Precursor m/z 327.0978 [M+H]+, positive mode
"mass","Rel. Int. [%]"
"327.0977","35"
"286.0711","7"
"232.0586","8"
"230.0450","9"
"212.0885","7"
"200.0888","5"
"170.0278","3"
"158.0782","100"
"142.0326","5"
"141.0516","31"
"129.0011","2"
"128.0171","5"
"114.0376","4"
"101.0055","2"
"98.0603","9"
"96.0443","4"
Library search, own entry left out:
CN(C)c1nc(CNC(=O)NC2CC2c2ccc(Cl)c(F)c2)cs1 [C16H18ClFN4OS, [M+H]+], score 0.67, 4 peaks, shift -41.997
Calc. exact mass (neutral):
326.0901
What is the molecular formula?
C15H16F2N2O2S
Fragmentation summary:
230.0450 C10H10F2NOS+; 200.0888 C10H12F2NO+; 158.0782 C8H10F2N+; 142.0326 C6H8NOS+; 141.0516 C8H7F2+; 114.0376 C5H8NS+; 98.0603 C5H8NO+; 96.0443 C5H6NO+
Product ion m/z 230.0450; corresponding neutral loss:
C5H7NO
Annotated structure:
Cc1cc(CSCC(=O)NCCc2c(F)cccc2F)on1
MS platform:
Bruker timsTOF Pro 2
CE:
20 eV
CCS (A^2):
168.4
